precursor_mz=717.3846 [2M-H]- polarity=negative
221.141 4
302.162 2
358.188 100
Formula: C18H25N5O3. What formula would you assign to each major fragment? 358.188 C18H24N5O3-, 221.141 C11H17N4O-. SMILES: C1CC1C1CN(C(=O)c2nc(CC)oc2C)CC1c1nc(COC)n[nH]1. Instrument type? Bruker timsTOF Pro 2. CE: 20/40/60 eV combined. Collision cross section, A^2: 265.6.
